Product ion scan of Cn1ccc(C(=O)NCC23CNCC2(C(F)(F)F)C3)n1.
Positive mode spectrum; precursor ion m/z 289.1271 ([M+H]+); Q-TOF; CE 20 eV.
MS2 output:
mz,intensity,formula
109.040,397,C5H5N2O+
126.067,331,C5H8N3O+
144.063,159,
164.069,546,C7H9F3N+
269.122,27,C12H15F2N4O+
271.117,188,C12H14F3N4+
289.128,999,C12H16F3N4O+
Collision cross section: 158.8
